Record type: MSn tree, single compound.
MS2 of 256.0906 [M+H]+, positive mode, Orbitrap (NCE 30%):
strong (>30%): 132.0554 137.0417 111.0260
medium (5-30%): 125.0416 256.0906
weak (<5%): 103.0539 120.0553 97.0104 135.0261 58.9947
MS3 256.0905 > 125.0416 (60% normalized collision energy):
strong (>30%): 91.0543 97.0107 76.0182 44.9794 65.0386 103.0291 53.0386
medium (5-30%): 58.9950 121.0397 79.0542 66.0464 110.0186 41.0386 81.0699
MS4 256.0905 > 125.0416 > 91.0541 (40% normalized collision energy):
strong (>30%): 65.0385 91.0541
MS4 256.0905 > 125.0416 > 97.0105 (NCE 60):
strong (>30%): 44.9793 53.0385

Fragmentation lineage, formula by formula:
C14H14N3S+ -(C7H5N3)-> C7H9S+ -(H2S)-> C7H7+
C14H14N3S+ -(C7H5N3)-> C7H9S+ -(C2H4)-> C5H5S+
formula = C14H13N3S
smiles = c1(N2CCc3sccc3C2C)ccc(C#N)cn1
name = 6-{4-methyl-4H,5H,6H,7H-thieno[3,2-c]pyridin-5-yl}pyridine-3-carbonitrile
